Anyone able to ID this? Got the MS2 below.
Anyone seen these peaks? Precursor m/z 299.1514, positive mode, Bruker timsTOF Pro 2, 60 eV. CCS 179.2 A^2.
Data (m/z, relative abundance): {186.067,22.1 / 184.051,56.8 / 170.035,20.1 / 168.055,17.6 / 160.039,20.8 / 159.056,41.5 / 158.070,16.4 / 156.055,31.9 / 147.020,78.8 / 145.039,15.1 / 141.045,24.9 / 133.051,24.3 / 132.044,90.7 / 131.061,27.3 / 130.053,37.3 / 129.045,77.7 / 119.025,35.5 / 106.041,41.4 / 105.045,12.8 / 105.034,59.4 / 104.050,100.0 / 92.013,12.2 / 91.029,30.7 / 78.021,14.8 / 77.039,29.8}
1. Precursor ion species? [M+H]+
2. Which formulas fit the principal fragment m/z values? 159.056 C9H7N2O+, 130.053 C8H6N2+, 129.045 C8H5N2+
3. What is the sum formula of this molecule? C16H18N4O2
4. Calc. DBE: 10
5. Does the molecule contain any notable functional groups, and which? pyridine
6. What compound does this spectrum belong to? 2-{3-cyclopropyl-[1,2]oxazolo[5,4-b]pyridin-5-yl}-5-(2,2-dimethylpropyl)-1,3,4-oxadiazole
7. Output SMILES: CC(C)(C)Cc1nnc(-c2cnc3onc(C4CC4)c3c2)o1
